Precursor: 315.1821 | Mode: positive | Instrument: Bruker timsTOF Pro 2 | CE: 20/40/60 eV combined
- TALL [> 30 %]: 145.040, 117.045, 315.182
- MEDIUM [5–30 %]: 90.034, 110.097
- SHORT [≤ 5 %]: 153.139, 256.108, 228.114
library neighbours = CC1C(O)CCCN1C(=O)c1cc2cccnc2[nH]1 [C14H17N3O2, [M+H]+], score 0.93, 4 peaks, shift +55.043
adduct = [M+H]+
neutral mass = 314.1743
formula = C17H22N4O2
fragments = 256.108 C14H14N3O2+, 153.139 C9H17N2+, 145.040 C8H5N2O+, 117.045 C7H5N2+, 110.097 C7H12N+, 90.034 C6H4N+
rdbe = 9
smiles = CCCNC(=O)C1CCN(C(=O)c2cccc3[nH]ncc23)CC1
